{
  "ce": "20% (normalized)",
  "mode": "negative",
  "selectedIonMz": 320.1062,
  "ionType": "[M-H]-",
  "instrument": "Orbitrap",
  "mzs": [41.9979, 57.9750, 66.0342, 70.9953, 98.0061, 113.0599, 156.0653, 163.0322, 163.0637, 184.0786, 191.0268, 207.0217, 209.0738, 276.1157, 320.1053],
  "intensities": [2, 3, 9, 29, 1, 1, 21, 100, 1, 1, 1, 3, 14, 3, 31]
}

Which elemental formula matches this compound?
C15H19N3O3S
Ion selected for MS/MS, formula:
C15H18N3O3S-
Substance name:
EiM08-09946
Structure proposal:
CCC(C)C(NC(=O)c1sc(-n2cccc2)nc1C)C(=O)O
